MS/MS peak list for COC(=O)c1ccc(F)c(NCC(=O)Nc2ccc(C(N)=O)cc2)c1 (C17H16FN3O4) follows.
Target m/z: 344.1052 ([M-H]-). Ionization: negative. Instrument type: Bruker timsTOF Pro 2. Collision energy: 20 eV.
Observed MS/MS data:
324.0992:100 296.1039:45 136.0410:10 344.1055:7 294.0884:7 161.0357:4 159.0562:3
Ion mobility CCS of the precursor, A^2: 188.7
